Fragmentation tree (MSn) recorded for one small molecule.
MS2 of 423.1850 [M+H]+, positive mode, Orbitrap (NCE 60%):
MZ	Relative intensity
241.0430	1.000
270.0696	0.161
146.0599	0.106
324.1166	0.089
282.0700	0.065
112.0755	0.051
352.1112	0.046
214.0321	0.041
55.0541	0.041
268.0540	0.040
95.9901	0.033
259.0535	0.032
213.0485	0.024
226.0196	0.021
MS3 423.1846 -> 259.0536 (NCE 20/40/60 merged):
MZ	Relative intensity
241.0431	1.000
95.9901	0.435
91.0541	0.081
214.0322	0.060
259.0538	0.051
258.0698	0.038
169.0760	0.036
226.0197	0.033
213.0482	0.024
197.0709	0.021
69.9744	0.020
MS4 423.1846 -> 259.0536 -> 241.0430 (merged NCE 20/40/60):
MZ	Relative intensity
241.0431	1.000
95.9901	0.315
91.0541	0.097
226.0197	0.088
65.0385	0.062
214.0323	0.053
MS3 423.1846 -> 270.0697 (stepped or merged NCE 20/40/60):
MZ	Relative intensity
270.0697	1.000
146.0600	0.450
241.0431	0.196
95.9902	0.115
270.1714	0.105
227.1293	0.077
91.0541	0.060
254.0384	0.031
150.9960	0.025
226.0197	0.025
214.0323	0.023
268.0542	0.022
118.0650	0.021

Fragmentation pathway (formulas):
C23H27N4O2S+ -(C9H15NO)-> C14H12N3OS+
{"formula": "C23H26N4O2S", "smiles": "Cc1ccc(-n2c(N3CCC(C(=O)NCC4CC4)CC3)nc3ccsc3c2=O)cc1", "name": "N-(CYCLOPROPYLMETHYL)-1-[3-(4-METHYLPHENYL)-4-OXO-3H,4H-THIENO[3,2-D]PYRIMIDIN-2-YL]PIPERIDINE-4-CARBOXAMIDE"}
